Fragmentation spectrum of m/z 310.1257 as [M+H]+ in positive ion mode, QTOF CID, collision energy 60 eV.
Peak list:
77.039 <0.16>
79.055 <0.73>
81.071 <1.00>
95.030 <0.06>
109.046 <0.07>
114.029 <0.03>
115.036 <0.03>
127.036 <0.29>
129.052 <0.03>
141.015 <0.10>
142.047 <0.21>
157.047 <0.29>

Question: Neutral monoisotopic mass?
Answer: 309.1176
Question: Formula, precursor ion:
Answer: C16H18F2NO3+
Question: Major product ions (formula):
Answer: 157.047 C8H7F2O+; 127.036 C7H5F2+; 81.071 C6H9+
Question: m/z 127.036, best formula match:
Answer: C7H5F2+
Question: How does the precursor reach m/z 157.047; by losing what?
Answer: C8H11NO2
Question: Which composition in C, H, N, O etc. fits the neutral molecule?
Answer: C16H17F2NO3
Question: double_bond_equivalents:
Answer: 8
Question: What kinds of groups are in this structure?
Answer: ester; amide; methoxy; benzene ring; aryl fluoride
Question: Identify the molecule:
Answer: methyl 2-[(cyclohex-3-en-1-yl)formamido]-2-(2,5-difluorophenyl)acetate
Question: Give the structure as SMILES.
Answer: COC(=O)C(NC(=O)C1CC=CCC1)c1cc(F)ccc1F
